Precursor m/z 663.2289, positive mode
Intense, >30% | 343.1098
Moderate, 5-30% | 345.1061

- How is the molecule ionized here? [2M+Na]+
- Formula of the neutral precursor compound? C16H20N2O3S
- Which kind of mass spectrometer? Bruker timsTOF Pro 2
- Energy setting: 20/40/60 eV combined
- Collision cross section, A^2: 258.0
